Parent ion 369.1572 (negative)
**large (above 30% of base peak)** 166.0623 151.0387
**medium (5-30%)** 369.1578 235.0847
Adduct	[M-H]-
Formula	C19H22N4O4
Groups	amide, methoxy, urea, benzene ring, pyridine, morpholine
Smiles	COc1ncc(NC(=O)N2CCOCC2Cc2ccccc2)cc1C(N)=O
Instrument	Bruker timsTOF Pro 2
Collision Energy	20 eV
Ccs	195.6
